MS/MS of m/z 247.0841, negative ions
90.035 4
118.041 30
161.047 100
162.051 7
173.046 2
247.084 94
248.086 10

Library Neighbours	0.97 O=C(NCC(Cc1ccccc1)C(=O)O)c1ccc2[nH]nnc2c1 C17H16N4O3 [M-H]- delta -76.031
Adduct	[M-H]-
Formula	C11H12N4O3
Fragments	161.047 C7H5N4O-, 118.041 C6H4N3-
Smiles	C(=O)(O)C(C)CNC(=O)c1ccc2[nH]nnc2c1
Instrument	Bruker timsTOF Pro 2
Collision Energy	20 eV
Ccs	158.4
